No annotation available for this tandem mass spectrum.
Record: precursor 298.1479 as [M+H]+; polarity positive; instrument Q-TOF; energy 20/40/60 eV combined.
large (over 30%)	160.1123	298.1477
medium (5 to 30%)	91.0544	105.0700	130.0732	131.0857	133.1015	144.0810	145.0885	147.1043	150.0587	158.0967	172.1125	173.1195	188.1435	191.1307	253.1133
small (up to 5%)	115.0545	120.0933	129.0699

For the [M+H]+ case the neutral comes to 298.1479 - 1.0073 = 297.1406 Da.
19 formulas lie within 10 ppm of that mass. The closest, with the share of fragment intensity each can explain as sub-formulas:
C15H21ClFN3 -0.6 ppm, 92%
C13H17F2N5O +1.7 ppm, 94%
C15H23NO3S +2.6 ppm, 94%
C9H24N5O2PS +6.0 ppm, 90%
C8H20FN7O2S +7.7 ppm, 92%
Coverage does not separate C15H23NO3S from C13H17F2N5O; the formula is C15H23NO3S (+2.6 ppm, RDBE 5).
With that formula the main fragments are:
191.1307 C12H17NO+, loss of C3H7O2S
160.1123 C11H14N+, loss of C4H10O3S
158.0967 C11H12N+, loss of C4H12O3S
145.0885 C10H11N+, loss of C5H13O3S
144.0810 C10H10N+, loss of C5H14O3S
131.0857 C10H11+, loss of C5H13NO3S
105.0700 C8H9+, loss of C7H15NO3S
Substructures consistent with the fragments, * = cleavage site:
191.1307 *N1CCOC(c2ccc(C)cc2C)C1
131.0857 *CC(*)c1ccc(C)cc1C
105.0700 *c1ccc(C)cc1C
Final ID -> c1c(C)ccc(C2CN(CCS(C)(=O)=O)CCO2)c1C | C15H23NO3S
